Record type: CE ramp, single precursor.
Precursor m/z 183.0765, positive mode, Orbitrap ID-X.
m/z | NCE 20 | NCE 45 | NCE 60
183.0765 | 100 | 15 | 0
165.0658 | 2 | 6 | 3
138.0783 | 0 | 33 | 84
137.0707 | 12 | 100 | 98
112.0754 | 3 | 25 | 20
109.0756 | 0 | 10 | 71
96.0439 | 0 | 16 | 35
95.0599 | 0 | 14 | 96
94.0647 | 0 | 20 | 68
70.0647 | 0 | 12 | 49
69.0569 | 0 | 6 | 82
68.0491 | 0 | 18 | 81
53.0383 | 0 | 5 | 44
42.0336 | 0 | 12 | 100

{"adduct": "[M+H]+", "formula": "C8H10N2O3", "smiles": "Cc1nc(=O)[nH]c(C)c1CC(=O)O"}
